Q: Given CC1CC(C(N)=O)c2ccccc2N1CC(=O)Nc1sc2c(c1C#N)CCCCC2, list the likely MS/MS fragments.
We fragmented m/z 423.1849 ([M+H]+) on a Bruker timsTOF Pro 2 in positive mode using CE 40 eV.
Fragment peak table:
strong (>30%): 158.0972
medium (5-30%): 130.0657 186.0922 203.1188
weak (<5%): 117.0579 118.0651 143.0736 144.0809 146.0969 160.1096 336.1164 378.1641
Ion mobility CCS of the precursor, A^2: 204.0
